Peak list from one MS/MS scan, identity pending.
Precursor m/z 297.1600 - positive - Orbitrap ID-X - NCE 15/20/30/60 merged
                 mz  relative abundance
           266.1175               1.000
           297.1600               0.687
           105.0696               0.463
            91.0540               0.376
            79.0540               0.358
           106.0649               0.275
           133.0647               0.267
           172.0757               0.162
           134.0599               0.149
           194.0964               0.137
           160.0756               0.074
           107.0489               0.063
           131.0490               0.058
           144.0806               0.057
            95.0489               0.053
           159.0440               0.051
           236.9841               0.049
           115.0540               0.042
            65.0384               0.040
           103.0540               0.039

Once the [M+H]+ adduct is accounted for, M = 297.1600 - 1.0073 = 296.1527 Da.
Only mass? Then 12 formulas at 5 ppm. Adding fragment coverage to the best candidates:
C18H20N2O2 +0.8 ppm, 99%
C11H20N8S -1.5 ppm, 73%
C15H21FN2O3 -3.0 ppm, 89%
C13H21ClN6 +3.7 ppm, 64%
Fragment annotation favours C18H20N2O2, with a +0.8 ppm error and RDBE of 10.
Here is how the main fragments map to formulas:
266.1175 C17H16NO2+, loss of methylamine (CH5N)
106.0649 C7H8N+, loss of C11H13NO2
105.0696 C8H9+, loss of C10H12N2O2
91.0540 C7H7+, loss of C11H14N2O2; benzyl/tropylium
79.0540 C6H7+, loss of C12H14N2O2
Which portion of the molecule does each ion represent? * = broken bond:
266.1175 *Cc1cccc(NC(=O)C2COc3ccccc3C2)c1
Everything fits CNCc1cccc(NC(=O)C2COc3ccccc3C2)c1, a C18H20N2O2 molecule.
